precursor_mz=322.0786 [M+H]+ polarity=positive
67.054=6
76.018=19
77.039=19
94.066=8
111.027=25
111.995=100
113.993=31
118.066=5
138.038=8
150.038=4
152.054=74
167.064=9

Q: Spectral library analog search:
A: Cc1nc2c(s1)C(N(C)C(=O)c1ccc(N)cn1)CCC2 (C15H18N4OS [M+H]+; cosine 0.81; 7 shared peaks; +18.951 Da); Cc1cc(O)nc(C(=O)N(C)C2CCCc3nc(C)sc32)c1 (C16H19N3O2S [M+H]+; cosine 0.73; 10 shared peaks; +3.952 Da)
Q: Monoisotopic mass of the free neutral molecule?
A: 321.0703
Q: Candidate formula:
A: C15H16ClN3OS
Q: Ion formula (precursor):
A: C15H17ClN3OS+
Q: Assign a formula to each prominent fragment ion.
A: 152.054 C8H10NS+, 111.995 C5H3ClN+, 111.027 C6H7S+
Q: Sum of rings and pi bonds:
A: 9
Q: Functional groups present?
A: amide, pyridine, thiazole, aryl chloride
Q: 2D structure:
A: c1cnc(C(=O)N(C)C2CCCc3nc(C)sc32)c(Cl)c1
Q: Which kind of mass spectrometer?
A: Bruker timsTOF Pro 2
Q: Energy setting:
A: 60 eV
Q: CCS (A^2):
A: 171.1
